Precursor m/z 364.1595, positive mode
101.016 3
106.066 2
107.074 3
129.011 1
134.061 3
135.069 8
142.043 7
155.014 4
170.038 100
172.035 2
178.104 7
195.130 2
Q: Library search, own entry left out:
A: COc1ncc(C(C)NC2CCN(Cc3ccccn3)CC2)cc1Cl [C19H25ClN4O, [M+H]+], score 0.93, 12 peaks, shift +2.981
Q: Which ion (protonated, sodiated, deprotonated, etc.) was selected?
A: [M+H]+
Q: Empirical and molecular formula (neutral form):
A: C19H23ClFN3O
Q: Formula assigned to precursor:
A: C19H24ClFN3O+
Q: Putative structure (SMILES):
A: c1c(C(C)NC2CCN(c3cccc(F)c3)CC2)cnc(OC)c1Cl
Q: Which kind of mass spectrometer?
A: Bruker timsTOF Pro 2
Q: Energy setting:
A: 40 eV
Q: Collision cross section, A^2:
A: 185.1
